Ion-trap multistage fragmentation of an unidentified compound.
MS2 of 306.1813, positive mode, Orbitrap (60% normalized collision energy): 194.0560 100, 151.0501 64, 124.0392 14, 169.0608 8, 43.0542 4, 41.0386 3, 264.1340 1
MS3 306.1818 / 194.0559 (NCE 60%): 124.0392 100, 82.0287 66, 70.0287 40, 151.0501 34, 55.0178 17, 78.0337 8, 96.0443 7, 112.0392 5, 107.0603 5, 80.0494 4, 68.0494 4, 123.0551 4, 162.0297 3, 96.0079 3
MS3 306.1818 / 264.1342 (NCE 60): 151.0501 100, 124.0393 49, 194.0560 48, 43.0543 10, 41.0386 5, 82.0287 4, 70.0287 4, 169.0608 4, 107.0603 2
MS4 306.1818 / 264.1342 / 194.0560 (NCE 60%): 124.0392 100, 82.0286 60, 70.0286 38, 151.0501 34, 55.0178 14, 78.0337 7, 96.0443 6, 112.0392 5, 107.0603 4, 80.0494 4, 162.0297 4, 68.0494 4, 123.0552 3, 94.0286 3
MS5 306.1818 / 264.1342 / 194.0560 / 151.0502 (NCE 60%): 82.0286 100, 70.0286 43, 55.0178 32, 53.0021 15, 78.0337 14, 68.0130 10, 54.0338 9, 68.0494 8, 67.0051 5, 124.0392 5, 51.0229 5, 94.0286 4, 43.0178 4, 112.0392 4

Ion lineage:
C16H24N3O3+, minus C8H16 gives C8H8N3O3+
C16H24N3O3+, minus C3H6 gives C13H18N3O3+, minus C5H10 gives C8H8N3O3+, minus CHNO gives C7H7N2O2+
{"adduct": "[M+H]+", "formula": "C16H23N3O3", "smiles": "CCCOc1ccnc2c1c(=O)n(CCC(C)C)c(=O)n2C"}
